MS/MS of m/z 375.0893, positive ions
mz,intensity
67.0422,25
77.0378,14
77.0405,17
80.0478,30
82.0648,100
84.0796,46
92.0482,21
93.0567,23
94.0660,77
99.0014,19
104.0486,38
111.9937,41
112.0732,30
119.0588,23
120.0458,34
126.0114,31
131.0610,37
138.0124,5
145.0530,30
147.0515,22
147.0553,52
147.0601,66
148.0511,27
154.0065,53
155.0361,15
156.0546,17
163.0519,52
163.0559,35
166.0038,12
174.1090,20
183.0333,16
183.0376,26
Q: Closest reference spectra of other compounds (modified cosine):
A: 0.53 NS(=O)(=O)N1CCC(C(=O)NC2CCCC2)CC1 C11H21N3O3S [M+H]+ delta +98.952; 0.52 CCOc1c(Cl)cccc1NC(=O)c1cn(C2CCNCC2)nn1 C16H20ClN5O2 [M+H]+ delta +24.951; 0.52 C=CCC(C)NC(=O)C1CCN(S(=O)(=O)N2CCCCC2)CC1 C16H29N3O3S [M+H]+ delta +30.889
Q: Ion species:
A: [M+H]+
Q: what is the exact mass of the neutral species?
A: 374.0816
Q: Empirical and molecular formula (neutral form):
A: C14H19ClN4O4S
Q: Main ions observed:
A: 147.0601 C5H11N2OS+, 147.0553 C8H7N2O+, 131.0610 C8H7N2+, 120.0458 C7H6NO+, 104.0486 C7H6N+, 94.0660 C6H8N+, 84.0796 C5H10N+, 82.0648 C5H8N+
Q: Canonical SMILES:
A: CNC(=O)c1cc(NC(=O)C2CCN(S(N)(=O)=O)CC2)ccc1Cl
Q: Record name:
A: N-[4-chloro-3-(methylcarbamoyl)phenyl]-1-sulfamoylpiperidine-4-carboxamide
Q: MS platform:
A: Bruker timsTOF Pro 2
Q: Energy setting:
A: 60 eV
Q: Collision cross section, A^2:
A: 177.3
